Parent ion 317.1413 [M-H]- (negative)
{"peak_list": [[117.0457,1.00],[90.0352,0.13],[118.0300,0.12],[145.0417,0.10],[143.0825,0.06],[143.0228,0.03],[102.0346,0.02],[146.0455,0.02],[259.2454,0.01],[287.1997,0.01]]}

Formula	C19H18N4O
Fragments	145.0417 C8H5N2O-; 117.0457 C7H5N2-; 90.0352 C6H4N-
Rdbe	13
Smiles	CC(C)c1ccc(-c2noc(CNc3ccc(C#N)cc3)n2)cc1
Instrument	Bruker timsTOF Pro 2
Collision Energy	60 eV
Ccs	190.4
